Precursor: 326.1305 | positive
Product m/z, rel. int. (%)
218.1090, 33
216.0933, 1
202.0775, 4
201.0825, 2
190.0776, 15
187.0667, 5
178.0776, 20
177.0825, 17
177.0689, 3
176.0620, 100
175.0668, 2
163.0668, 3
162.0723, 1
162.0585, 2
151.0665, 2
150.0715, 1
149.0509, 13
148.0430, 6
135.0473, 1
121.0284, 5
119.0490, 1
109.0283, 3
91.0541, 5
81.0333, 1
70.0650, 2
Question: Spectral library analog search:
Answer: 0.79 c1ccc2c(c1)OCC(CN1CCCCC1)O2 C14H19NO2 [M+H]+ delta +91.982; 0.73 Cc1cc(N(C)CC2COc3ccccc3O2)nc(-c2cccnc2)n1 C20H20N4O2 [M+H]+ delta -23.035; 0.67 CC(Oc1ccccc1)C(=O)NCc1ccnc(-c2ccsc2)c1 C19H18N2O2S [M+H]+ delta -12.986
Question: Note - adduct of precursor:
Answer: [M+H]+
Question: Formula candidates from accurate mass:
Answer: C12H22Cl2FN5 (-1.2 ppm), C12H24ClN3O3S (+1.6 ppm), C18H16FN3O2 (+1.7 ppm), C11H24N3O4PS (+2.2 ppm), C16H21FNO3P (-3.3 ppm); 25 CHNOPSFCl formulas within 5 ppm
Question: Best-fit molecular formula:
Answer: C18H16FN3O2
Question: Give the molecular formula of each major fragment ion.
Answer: 218.1090 C12H13FN3+, 190.0776 C10H9FN3+, 187.0667 C11H8FN2+, 178.0776 C9H9FN3+, 176.0620 C9H7FN3+, 149.0509 C8H6FN2+, 148.0430 C8H5FN2+, 91.0541 C7H7+
Question: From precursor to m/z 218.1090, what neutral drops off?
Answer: C6H4O2
Question: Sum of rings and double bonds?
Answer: 12
Question: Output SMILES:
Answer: CN(CC1COc2ccccc2O1)c1ncnc2ccc(F)cc12
Question: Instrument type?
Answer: Orbitrap ID-X
Question: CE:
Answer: NCE 60
